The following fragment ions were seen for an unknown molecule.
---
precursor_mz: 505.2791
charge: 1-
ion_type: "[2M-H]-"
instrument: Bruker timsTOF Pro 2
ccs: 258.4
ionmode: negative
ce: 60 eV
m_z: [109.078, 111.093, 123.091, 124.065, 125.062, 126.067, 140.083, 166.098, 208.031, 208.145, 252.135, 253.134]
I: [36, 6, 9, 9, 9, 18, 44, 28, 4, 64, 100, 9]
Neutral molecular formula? C12H19N3O3
Structure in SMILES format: CC(C)c1noc(N2CC(C)C(CC(=O)O)C2)n1
